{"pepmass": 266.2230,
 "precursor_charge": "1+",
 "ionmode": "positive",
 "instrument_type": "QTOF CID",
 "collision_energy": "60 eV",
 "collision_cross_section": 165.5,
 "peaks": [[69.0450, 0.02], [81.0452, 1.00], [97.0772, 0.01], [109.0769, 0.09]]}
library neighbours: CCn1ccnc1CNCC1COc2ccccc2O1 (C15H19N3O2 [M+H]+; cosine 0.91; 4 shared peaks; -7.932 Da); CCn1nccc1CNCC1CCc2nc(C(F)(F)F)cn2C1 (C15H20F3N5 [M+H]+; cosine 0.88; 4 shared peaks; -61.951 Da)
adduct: [M+H]+
candidate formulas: C15H27N3O (+1.2 ppm), C12H28FN3O2 (-3.1 ppm), C8H24FN9 (+7.0 ppm)
formula: C15H27N3O
smiles: CCn1nccc1CNCC1CCOC1C(C)(C)C
